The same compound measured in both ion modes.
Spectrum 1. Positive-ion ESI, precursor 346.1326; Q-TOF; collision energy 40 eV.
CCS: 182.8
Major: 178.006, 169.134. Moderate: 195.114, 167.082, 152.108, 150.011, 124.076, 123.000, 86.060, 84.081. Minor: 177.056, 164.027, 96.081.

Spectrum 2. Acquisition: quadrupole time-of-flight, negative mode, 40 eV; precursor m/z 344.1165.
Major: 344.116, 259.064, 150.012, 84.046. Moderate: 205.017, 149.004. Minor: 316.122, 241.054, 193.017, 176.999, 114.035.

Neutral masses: 345.1253 from 346.1326 as [M+H]+; 345.1238 from 344.1165 as [M-H]-.
formula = C18H20ClN3O2
fragments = from the [M-H]- precursor, 259.064 C14H12ClN2O-, 205.017 C10H6ClN2O-, 150.012 C8H5ClN-, 149.004 C8H4ClN-, 84.046 C4H6NO-
smiles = O=C(c1cc2ccc(Cl)cc2[nH]1)N1CCC(N2CCCC2=O)CC1
